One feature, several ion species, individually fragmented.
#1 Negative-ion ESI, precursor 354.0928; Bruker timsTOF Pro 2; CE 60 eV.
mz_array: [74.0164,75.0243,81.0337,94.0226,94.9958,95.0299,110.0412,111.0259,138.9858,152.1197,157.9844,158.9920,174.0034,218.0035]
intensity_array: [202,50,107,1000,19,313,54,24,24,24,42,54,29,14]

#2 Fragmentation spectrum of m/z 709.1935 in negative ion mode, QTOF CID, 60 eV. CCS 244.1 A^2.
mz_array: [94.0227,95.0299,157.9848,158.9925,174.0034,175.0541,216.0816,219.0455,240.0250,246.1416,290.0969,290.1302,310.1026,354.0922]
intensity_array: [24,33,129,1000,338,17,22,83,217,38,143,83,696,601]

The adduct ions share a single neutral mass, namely 355.1001 from 354.0928 as [M-H]-; 355.1004 from 709.1935 as [2M-H]-.
Q: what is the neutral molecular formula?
C15H18FN3O4S
Key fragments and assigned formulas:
from the [M-H]- precursor, 158.9920 C6H4FO2S-; 95.0299 C6H4F-; 94.0226 C6H3F-; 75.0243 C6H3-
Top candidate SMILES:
CC(C)CCn1ccc(NS(=O)(=O)c2ccc(C(=O)O)c(F)c2)n1
